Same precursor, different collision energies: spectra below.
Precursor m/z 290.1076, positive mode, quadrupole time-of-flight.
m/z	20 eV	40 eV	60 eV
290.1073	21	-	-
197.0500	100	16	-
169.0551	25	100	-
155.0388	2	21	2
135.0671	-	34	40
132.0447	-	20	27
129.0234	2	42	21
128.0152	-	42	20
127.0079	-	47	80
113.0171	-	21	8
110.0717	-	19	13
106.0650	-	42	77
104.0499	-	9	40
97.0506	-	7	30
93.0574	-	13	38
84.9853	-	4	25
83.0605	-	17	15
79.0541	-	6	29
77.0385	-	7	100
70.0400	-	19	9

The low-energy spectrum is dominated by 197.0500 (C7H9N4OS+), the high-energy spectrum by 77.0385 (C6H5+).
- Precursor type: [M+H]+
- Label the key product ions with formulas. 197.0500 C7H9N4OS+, 169.0551 C6H9N4S+, 155.0388 C5H7N4S+, 132.0447 C8H6NO+, 129.0234 C3H5N4S+, 127.0079 C3H3N4S+, 110.0717 C5H8N3+, 106.0650 C7H8N+
- Molecular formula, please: C13H15N5OS
- Annotated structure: C=CCn1c(N)nnc1SCC(=O)Nc1ccccc1
